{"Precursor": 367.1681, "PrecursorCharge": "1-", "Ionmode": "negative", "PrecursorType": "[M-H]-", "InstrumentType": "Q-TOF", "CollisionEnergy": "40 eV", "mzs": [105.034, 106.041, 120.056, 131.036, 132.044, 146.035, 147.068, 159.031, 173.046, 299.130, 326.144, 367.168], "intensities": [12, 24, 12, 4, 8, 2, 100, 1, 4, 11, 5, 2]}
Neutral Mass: 368.1761
Formula: C19H21FN6O
Rdbe: 12
Groups: amide; aniline nitrogen; benzene ring; piperidine; pyrazole; aryl fluoride
Smiles: Cn1cc(-c2n[nH]cc2C(=O)NC2CCCN(c3cccc(F)c3)C2)cn1
